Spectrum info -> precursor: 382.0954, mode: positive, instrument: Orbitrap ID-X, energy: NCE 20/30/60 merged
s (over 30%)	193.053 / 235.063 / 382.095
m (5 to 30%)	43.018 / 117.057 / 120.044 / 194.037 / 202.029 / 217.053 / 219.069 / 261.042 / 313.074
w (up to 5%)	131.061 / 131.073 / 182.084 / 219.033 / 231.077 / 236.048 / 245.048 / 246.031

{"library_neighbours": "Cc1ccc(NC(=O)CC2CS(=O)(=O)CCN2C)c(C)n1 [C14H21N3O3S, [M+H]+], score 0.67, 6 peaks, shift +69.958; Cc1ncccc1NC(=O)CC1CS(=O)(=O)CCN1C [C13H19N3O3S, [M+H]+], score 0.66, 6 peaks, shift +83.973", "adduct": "[M+H]+", "formula": "C20H16ClN3O3", "smiles": "CC(=O)C1=NN(c2cccc(Cl)c2C)C2C(=O)N(c3ccccc3)C(=O)C12", "name": "3-acetyl-1-(3-chloro-2-methylphenyl)-5-phenyl-3a,6a-dihydropyrrolo[3,4-c]pyrazole-4,6(1H,5H)-dione"}
